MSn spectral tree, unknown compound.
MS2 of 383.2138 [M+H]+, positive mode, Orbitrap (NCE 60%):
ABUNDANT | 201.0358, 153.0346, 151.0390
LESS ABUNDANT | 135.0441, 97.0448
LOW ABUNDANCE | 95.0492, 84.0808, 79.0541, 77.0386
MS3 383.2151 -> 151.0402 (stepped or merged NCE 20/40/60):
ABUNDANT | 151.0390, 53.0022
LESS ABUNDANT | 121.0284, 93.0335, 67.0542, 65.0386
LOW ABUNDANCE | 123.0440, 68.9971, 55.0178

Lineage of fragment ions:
C20H29F2N2O3+ -(C12H22F2N2)-> C8H7O3+
formula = C20H28F2N2O3
smiles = c1c(OC(F)F)c(CNC2CCC(N3CCCCC3)CC2)cc2c1OCO2
